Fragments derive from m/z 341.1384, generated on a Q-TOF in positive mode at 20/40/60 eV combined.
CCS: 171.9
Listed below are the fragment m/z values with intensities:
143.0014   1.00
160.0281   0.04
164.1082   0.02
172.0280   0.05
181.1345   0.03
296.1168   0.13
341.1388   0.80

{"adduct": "[M+H]+", "formula": "C15H21ClN4O3", "smiles": "Cn1cc(Cl)c(C(=O)N2CCC(C3CCC(C(N)=O)O3)CC2)n1"}
